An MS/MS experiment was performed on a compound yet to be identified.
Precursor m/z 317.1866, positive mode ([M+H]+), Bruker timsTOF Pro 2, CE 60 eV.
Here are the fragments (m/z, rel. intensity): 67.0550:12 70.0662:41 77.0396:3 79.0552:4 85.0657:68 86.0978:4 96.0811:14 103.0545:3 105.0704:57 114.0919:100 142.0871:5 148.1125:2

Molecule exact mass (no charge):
316.1787
Formula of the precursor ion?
C18H25N2O3+
Write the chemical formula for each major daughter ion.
114.0919 C6H12NO+, 105.0704 C8H9+, 96.0811 C6H10N+, 85.0657 C5H9O+, 70.0662 C4H8N+
Which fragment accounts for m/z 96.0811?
C6H10N+
From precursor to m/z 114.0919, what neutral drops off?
C12H13NO2
Can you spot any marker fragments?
77.0396 = phenyl
What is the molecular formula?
C18H24N2O3
From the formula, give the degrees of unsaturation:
8
Which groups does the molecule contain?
amide, lactam, alcohol, benzene ring
Annotation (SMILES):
c1ccc2c(c1)CN(C(=O)CN1CCCCC(O)C1=O)CCC2
